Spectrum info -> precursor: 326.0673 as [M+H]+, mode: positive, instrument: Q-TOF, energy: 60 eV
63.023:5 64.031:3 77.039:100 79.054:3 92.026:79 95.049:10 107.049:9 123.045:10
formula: C12H14F3NO4S
name: 1-(4-methoxybenzenesulfonyl)-3-(trifluoromethyl)pyrrolidin-3-ol
smiles: COc1ccc(S(=O)(=O)N2CCC(O)(C(F)(F)F)C2)cc1
